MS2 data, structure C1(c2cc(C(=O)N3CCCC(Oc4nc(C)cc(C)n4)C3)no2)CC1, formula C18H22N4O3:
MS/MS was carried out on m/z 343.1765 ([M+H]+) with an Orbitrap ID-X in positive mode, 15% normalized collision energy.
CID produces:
Product m/z	110.0596	125.0706	191.1176	219.1127	343.1765
Rel. Int.	27	90	56	1000	94
label	C6H8NO+	C6H9N2O+	C11H15N2O+	C12H15N2O2+	C18H23N4O3+
